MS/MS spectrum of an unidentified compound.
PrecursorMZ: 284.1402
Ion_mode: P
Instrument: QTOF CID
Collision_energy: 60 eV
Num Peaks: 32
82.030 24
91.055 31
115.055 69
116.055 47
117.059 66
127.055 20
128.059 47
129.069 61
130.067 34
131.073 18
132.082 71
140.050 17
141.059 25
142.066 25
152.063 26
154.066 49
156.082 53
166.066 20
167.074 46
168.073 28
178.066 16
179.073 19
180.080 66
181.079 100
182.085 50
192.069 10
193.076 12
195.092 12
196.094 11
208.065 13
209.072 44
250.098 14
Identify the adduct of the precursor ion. [M+H]+. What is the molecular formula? C16H17N3O2. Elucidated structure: COc1cc(C(=O)N2c3ccccc3CC2(C)C)ncn1.
